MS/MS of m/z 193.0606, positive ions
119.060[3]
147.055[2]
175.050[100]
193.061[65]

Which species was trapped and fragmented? [M+H]+
Candidate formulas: C7H10F2N2S (+0.2 ppm), C9H8N2O3 (-0.9 ppm)
From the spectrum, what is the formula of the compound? C9H8N2O3
Identify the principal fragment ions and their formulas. 175.050 C9H7N2O2+
Neutral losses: H2O (water) to 175.050
Any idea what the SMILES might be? Cn1cc(-c2ccoc2C(=O)O)cn1
Name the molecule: 3-(1-methyl-1H-pyrazol-4-yl)furan-2-carboxylic acid
Instrument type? Orbitrap ID-X
CE: 20% (normalized)
